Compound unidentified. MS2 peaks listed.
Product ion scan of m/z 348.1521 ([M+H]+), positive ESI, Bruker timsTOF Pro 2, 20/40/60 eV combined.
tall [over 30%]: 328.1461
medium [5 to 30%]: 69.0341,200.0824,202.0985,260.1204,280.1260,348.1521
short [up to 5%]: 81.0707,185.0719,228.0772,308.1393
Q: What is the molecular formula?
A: C18H19F2N3O2
Q: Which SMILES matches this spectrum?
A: O=C(CC1CCCC1(F)F)Nc1cccc(-c2noc(C3CC3)n2)c1
